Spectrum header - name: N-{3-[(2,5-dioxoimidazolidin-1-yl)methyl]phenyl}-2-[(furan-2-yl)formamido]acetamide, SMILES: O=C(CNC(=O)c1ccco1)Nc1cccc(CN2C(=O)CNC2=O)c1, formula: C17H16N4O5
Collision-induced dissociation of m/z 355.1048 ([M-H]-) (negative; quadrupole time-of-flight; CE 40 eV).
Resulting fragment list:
m/z 287.088[7]; 287.079[43]; 244.073[15]; 230.058[22]; 216.077[3]; 204.078[79]; 202.061[17]; 187.050[6]; 175.051[2]; 159.057[5]; 150.020[100]; 147.056[17]; 119.062[4]; 106.029[26]; 99.023[7]; 99.020[48]; 79.019[55].
